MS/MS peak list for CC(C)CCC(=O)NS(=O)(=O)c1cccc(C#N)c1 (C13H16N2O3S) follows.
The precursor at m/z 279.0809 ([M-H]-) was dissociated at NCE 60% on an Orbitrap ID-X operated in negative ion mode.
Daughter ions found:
118.0293 | 100 / 102.0344 | 39 / 117.0453 | 22 / 41.9981 | 17 / 114.0919 | 9 / 90.0344 | 4 / 165.9961 | 3
